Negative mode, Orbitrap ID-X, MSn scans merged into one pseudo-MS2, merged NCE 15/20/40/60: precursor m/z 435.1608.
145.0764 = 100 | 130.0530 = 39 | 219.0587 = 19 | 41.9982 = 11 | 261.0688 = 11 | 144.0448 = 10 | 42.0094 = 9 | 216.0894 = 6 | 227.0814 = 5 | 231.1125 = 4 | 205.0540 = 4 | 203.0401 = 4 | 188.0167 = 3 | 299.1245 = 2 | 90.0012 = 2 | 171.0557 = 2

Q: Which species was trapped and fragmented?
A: [M-H]-
Q: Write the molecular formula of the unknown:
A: C22H24N6O2S
Q: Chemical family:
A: Organoheterocyclic compounds > Azoles > Tetrazoles
Q: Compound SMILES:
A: [nH]1cc(CCNC(=O)CSc2nnnn2-c2ccccc2CC)c2ccc(OC)cc12
